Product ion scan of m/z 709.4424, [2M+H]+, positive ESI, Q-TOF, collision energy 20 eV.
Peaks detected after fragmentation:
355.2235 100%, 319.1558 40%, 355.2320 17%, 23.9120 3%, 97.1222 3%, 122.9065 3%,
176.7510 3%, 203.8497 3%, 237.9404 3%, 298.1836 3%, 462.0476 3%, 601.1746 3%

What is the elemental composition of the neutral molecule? C19H26N6O. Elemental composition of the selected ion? C38H53N12O2+. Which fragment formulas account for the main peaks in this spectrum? 355.2235 C19H27N6O+. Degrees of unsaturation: 10. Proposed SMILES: CC1CN(c2ccccn2)CC1C(=O)NCc1nnc(C2CCC2)n1C.
